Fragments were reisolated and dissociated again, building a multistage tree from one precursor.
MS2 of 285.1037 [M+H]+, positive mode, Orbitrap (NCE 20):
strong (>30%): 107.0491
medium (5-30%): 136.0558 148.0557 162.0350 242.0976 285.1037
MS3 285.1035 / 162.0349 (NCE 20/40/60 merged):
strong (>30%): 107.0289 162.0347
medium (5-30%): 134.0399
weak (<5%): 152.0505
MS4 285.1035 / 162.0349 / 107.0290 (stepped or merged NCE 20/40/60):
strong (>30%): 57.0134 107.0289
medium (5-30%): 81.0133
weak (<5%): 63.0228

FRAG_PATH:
C16H14FN2O2+, minus C7H9NO gives C9H5FNO+, minus C2HNO gives C7H4F+
{"formula": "C16H13FN2O2", "smiles": "O=C(NCc1cccc(O)c1)c1cc2cc(F)ccc2[nH]1"}
